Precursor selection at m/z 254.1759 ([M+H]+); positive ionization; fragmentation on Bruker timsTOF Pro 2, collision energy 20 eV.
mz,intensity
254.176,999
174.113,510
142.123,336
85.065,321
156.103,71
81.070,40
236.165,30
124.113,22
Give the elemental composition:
C14H23NO3
Substructures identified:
amide, morpholine
Please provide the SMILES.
CC1CCC(C(=O)N2CCOC3(CCCC3)C2)O1
